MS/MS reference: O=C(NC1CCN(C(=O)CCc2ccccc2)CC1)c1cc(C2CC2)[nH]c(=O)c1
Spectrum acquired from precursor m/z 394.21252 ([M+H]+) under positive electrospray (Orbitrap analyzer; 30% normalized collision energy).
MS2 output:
strong (>30%): 84.08066 [C5H10N+] 262.15517 [C14H20N3O2+]
medium (5-30%): 105.06980 [C8H9+] 179.08167 [C9H11N2O2+] 394.21259 [C23H28N3O3+]
weak (<5%): 162.05507 [C9H8NO2+] 216.13871 [C14H18NO+]
